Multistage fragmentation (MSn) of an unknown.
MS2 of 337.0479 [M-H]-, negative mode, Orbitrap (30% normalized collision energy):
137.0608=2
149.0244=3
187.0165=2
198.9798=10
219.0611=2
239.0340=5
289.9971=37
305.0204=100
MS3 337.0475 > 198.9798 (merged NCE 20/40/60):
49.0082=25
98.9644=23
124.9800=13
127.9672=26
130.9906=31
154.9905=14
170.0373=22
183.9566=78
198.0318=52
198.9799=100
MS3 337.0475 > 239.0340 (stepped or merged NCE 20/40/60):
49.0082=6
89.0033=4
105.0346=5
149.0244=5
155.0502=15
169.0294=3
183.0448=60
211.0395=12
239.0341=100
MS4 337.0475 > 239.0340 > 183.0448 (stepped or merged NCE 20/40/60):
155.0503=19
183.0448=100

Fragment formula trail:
C16H14ClO6- -(C8H10O2)-> C8H4ClO4-
C16H14ClO6- -(C2H7ClO2)-> C14H7O4- -(C2O2)-> C12H7O2-
{"formula": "C16H15ClO6", "np_class": "Polyketides > Phloroglucinols", "smiles": "COc1cc(O)c(C(=O)c2c(C)cc(O)cc2OC)c(O)c1Cl", "name": "Griseophenone B", "reported_from": "Penicillium concentricum, Penicillium canescens"}
